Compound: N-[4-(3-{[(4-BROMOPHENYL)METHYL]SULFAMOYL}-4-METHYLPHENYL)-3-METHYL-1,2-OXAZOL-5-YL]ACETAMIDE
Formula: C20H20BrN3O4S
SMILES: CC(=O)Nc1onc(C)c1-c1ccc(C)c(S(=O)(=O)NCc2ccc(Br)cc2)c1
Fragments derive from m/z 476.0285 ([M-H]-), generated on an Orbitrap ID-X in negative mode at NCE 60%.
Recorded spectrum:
strong (>30%): 63.962 [O2S-] 64.970 [HO2S-] 78.918 [Br-] 144.081 [C10H10N-] 187.087 [C11H11N2O-]
medium (5-30%): 41.998 [CNO-] 146.060 247.938 [C7H7BrNO2S-]
